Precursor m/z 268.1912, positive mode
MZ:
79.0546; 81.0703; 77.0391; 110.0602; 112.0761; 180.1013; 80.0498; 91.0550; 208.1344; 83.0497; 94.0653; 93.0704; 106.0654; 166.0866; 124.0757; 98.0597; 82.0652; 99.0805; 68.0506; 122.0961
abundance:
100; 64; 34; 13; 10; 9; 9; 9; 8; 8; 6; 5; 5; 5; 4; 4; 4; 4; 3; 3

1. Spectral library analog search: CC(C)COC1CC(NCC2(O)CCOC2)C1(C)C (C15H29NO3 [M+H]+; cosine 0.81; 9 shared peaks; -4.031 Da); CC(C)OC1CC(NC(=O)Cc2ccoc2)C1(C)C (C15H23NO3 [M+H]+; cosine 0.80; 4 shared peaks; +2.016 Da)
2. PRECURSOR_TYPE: [M+H]+
3. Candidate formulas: C15H25NO3 (+1.8 ppm), C13H22FN5 (-7.5 ppm), C8H22FN7O2 (+7.6 ppm); 8 CHNOPSFCl formulas within 10 ppm
4. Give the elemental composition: C15H25NO3
5. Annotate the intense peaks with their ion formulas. 180.1013 C10H14NO2+, 112.0761 C6H10NO+, 110.0602 C6H8NO+, 91.0550 C7H7+, 81.0703 C6H9+, 80.0498 C5H6N+, 79.0546 C6H7+, 77.0391 C6H5+
6. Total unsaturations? 4
7. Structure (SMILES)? C1(O)(C2CC2)CCN(C(=O)C2(CCOC)CCC2)C1
8. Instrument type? Bruker timsTOF Pro 2
9. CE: 60 eV
10. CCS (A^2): 162.2
